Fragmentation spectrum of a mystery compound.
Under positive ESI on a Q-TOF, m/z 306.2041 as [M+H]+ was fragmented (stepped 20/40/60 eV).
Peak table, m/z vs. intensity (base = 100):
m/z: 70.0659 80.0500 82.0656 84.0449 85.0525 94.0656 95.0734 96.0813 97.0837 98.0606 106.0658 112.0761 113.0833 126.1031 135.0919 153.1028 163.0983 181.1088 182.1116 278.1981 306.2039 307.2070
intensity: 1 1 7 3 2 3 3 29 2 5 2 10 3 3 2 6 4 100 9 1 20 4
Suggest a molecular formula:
C14H23N7O
Annotation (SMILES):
n1nccn1CC1(O)CCN(Cc2ncnn2CC(C)C)C1
